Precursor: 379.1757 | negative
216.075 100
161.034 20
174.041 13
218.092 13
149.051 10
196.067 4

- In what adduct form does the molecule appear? [M-H]-
- exact_mass_neutral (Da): 380.1824
- From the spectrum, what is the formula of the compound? C19H23F3N4O
- Calculated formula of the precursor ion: C19H22F3N4O-
- functional_groups: amide, tertiary amine, benzene ring, piperidine, imidazole, trifluoromethyl
- 2D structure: CN(C)Cc1ccccc1C(=O)N1CCCC(c2ncc(C(F)(F)F)[nH]2)C1
- Instrument: Bruker timsTOF Pro 2
- Energy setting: 60 eV
- CCS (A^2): 196.9
